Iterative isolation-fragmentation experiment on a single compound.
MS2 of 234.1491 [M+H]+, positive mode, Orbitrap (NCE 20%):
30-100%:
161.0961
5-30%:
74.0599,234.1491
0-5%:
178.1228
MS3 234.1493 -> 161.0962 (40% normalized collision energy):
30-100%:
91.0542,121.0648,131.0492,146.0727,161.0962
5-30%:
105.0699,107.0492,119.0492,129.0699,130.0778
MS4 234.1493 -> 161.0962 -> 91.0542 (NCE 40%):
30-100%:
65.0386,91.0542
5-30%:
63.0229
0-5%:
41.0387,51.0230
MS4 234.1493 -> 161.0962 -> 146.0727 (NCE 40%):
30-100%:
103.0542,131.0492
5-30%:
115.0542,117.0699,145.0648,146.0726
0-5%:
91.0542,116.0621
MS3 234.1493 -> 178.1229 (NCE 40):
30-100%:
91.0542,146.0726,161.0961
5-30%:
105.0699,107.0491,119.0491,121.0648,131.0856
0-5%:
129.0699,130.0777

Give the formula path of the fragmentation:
C14H20NO2+ -(C3H7NO)-> C11H13O+ -(C4H6O)-> C7H7+
C14H20NO2+ -(C3H7NO)-> C11H13O+ -(CH3)-> C10H10O+
C14H20NO2+ -(C3H4O)-> C11H16NO+
- What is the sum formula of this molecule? C14H19NO2
- Compound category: Tetralins
- Compound: 8-M-PDOT
- What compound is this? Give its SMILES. CCC(=O)NC1CCc2cccc(OC)c2C1
